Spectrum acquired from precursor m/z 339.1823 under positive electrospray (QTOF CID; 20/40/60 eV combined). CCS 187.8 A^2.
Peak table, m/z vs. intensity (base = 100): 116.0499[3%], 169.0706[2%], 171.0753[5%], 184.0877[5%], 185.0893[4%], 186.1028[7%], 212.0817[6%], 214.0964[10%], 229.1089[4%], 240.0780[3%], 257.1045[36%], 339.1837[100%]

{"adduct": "[M+H]+", "formula": "C19H22N4O2", "groups": "amide; pyridine; furan; pyrazole", "smiles": "Cc1nn(C)c2nc(-c3ccco3)cc(C(=O)NC3CCCCC3)c12"}
